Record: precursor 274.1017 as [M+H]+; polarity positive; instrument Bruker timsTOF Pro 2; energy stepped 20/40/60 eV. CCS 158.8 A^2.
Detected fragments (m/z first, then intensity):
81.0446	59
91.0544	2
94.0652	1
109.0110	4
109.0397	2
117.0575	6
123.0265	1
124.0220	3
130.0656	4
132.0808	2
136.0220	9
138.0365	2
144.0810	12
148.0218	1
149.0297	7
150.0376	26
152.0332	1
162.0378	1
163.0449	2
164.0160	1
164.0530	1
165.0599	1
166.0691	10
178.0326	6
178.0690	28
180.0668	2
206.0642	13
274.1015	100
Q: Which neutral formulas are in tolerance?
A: C9H18F2NO4P (+1.0 ppm), C14H15N3OS (+3.1 ppm), C19H12FN (-3.5 ppm), C8H15ClF3N5 (-8.7 ppm); 27 CHNOPSFCl formulas within 10 ppm
Q: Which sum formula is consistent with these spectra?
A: C14H15N3OS
Q: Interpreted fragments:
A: 206.0642 C11H12NOS+; 178.0690 C10H12NS+; 150.0376 C8H8NS+; 144.0810 C10H10N+; 81.0446 C4H5N2+
Q: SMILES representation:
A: O=C(Cn1cccn1)N1CCCSc2ccccc21
Q: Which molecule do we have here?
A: 2-(1H-pyrazol-1-yl)-1-(2,3,4,5-tetrahydro-1,5-benzothiazepin-5-yl)ethan-1-one
